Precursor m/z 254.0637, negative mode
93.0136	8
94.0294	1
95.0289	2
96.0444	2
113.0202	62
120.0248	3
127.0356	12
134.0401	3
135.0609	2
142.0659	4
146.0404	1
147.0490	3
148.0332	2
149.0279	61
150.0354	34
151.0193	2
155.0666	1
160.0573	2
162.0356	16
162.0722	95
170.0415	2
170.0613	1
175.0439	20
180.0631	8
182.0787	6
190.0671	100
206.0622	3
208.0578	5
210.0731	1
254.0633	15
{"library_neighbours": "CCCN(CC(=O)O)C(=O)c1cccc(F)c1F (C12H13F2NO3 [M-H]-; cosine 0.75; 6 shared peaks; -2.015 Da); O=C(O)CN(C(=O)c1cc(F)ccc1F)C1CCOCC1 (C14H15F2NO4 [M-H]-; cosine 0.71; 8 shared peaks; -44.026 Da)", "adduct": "[M-H]-", "formula": "C12H11F2NO3", "smiles": "O=C(O)CN(C(=O)c1cc(F)ccc1F)C1CC1", "name": "2-[N-cyclopropyl-1-(2,5-difluorophenyl)formamido]acetic acid", "instrument": "Bruker timsTOF Pro 2", "collision_energy": "20 eV", "ccs": "154.2"}
